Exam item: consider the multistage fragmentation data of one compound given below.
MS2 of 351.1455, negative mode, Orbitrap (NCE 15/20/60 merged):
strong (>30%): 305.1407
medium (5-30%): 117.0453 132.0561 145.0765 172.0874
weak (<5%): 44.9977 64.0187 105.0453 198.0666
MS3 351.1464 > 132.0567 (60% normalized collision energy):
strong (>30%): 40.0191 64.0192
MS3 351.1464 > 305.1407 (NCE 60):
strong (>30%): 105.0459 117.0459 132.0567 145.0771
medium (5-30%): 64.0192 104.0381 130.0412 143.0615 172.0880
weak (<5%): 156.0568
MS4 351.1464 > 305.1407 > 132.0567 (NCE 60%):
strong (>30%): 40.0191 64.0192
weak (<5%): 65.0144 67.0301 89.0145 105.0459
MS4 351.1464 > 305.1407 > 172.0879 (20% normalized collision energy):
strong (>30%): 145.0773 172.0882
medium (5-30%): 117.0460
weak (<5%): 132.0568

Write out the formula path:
C19H19N4O3- -(C12H13NO3)-> C7H6N3-
C19H19N4O3- -(CH2O2)-> C18H17N4O- -(C11H11NO)-> C7H6N3-
C19H19N4O3- -(CH2O2)-> C18H17N4O- -(C8H7NO)-> C10H10N3-
- Adduct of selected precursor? [M+HCOO]-
- Predicted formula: C18H18N4O
- Structure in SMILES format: Cc1cc(NC2CCC(=O)NC2c2ccccc2)ncc1C#N
